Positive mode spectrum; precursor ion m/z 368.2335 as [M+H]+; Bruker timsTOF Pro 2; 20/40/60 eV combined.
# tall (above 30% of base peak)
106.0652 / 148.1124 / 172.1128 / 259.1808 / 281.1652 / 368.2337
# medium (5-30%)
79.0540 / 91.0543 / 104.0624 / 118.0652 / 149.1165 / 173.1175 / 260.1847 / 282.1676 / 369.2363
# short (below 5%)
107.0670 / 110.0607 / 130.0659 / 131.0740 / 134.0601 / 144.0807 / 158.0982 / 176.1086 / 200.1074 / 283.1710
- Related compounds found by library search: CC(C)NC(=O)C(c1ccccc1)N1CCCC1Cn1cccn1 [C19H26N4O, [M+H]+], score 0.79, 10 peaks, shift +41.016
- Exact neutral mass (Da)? 367.2260
- Formula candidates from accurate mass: C22H29N3O2 (+0.7 ppm), C12H30FN9OS (-4.3 ppm), C19H30F5N (-9.9 ppm); 31 CHNOPSFCl formulas within 10 ppm
- Formula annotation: C22H29N3O2
- Write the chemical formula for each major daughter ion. 281.1652 C18H21N2O+; 259.1808 C16H23N2O+; 172.1128 C12H14N+; 148.1124 C10H14N+; 106.0652 C7H8N+
- Anyone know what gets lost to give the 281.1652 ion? C4H9NO
- Any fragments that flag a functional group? 91.0543 = benzyl/tropylium
- What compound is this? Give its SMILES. C1CN(C(C(=O)NC(C)C)c2ccccc2)CCC1Oc1ccncc1C
